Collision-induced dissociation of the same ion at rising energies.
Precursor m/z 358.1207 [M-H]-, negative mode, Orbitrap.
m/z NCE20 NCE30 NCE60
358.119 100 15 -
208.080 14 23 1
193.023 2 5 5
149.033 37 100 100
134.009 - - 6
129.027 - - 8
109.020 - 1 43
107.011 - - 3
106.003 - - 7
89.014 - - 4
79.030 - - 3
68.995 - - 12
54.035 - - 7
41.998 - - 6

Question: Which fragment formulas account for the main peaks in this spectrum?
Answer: 208.080 C11H14NOS-; 149.033 C5H4F3N2-; 109.020 C5H2FN2-; 68.995 CF3-
Question: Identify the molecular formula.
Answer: C16H20F3N3OS
Question: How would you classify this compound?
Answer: Organoheterocyclic compounds > Azoles > Pyrazoles
Question: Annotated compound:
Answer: Penthiopyrad
Question: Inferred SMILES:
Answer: c1(NC(=O)c2cn(C)nc2C(F)(F)F)ccsc1C(C)CC(C)C
